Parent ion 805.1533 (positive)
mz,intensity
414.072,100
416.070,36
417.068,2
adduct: [2M+Na]+
formula: C19H18ClNO6
instrument: Bruker timsTOF Pro 2
collision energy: stepped 20/40/60 eV
ccs: 277.6
